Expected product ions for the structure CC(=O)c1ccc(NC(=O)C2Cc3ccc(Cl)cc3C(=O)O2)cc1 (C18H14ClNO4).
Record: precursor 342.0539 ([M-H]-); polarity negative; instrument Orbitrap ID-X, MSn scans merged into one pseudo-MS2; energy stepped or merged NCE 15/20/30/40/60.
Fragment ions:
strong (>30%): 134.0610 [C8H8NO-] 298.0635 [C17H13ClNO2-]
medium (5-30%): 41.9983 [CNO-] 92.0505 [C6H6N-] 160.0402 [C9H6NO2-]
weak (<5%): 41.0031 [C2HO-] 91.0427 [C6H5N-] 342.0526 [C18H13ClNO4-]
